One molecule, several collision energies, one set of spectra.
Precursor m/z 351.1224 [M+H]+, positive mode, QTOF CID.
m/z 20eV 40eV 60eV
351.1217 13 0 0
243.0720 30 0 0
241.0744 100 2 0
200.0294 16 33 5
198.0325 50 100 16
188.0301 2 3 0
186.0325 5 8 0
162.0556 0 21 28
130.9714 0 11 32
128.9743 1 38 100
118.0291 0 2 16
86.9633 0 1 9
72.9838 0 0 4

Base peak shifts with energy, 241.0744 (C11H14ClN2O2+) first, then 128.9743 (C5H2ClO2+) at the top of the ramp.
- Which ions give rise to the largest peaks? 241.0744 C11H14ClN2O2+, 198.0325 C9H9ClNO2+, 162.0556 C9H8NO2+, 128.9743 C5H2ClO2+, 118.0291 C7H4NO+
- Identify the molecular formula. C16H19ClN4O3
- Connectivity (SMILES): O=C(c1ccoc1Cl)N1CCCN(Cc2noc(C3CC3)n2)CC1
- Molecule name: 1-(2-chlorofuran-3-carbonyl)-4-[(5-cyclopropyl-1,2,4-oxadiazol-3-yl)methyl]-1,4-diazepane
